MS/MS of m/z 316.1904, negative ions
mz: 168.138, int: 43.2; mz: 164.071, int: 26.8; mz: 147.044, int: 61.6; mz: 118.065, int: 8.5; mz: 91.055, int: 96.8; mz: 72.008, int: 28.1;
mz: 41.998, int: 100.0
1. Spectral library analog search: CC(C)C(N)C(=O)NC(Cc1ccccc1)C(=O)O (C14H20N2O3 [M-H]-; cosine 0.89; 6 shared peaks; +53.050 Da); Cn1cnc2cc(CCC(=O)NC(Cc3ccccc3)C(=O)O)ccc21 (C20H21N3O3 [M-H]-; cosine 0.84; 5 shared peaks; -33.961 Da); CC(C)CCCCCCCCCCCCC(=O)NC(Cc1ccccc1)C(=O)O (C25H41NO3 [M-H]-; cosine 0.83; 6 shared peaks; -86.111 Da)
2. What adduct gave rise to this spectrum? [M-H]-
3. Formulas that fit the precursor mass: C14H27F4NO2 (-0.4 ppm), C13H28N5O2P (-1.2 ppm), C14H28ClN5O (-1.8 ppm), C19H27NO3 (-4.5 ppm); 9 CHNOPSFCl formulas within 5 ppm
4. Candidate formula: C19H27NO3
5. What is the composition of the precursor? C19H26NO3-
6. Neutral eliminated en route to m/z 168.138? C9H8O2
7. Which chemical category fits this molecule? Amino acids, peptides, and analogues
8. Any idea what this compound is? nateglinide
9. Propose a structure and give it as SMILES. CC(C)C1CCC(C(=O)NC(Cc2ccccc2)C(=O)O)CC1
10. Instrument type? Orbitrap ID-X
11. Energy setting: NCE 60%
